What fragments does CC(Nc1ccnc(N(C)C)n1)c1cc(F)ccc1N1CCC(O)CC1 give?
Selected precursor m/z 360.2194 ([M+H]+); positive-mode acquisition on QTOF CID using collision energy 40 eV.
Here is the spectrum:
mz 204.119 intens 100
mz 178.103 intens 49
mz 222.129 intens 48
mz 139.098 intens 31
mz 150.071 intens 10
mz 163.079 intens 7
mz 162.072 intens 6
mz 136.056 intens 6
CCS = 189.4
